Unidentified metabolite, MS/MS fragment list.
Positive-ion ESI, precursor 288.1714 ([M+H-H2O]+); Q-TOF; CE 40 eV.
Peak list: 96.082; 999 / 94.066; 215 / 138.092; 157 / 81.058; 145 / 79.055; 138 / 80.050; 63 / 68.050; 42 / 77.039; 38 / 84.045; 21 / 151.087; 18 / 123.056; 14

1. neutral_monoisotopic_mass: 305.1739
2. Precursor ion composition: C16H22N3O2+
3. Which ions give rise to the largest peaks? 138.092 C8H12NO+, 96.082 C6H10N+, 94.066 C6H8N+
4. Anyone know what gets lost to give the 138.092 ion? C8H10N2O
5. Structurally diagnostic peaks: 77.039 = phenyl
6. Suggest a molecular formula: C16H23N3O3
7. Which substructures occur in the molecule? alcohol; tertiary amine; benzene ring; piperazine
8. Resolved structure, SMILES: O=c1oc2ccccc2n1CCCN1CCN(CCO)CC1
